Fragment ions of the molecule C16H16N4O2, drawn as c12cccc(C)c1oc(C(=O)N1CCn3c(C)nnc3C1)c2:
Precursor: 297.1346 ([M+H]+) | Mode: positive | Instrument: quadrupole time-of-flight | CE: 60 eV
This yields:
77.039 296
102.047 35
103.055 999
110.072 26
159.045 318
Ion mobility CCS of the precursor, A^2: 174.4
